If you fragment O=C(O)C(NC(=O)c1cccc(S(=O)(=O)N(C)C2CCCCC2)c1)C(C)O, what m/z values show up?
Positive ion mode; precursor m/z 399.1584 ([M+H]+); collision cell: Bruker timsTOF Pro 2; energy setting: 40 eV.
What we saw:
# above 30% of base peak
105.034 [C7H5O+] 121.029 168.996 [C7H5O3S+] 198.023 [C8H8NO3S+] 204.138 232.134 280.101 [C14H18NO3S+]
# 5-30%
77.039 [C6H5+] 84.044 [C4H6NO+] 102.055 [C4H8NO2+] 112.112 [C7H14N+] 120.021 170.028 [C7H8NO2S+] 231.127
# below 5%
122.060 [C7H8NO+] 282.097
CCS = 201.8
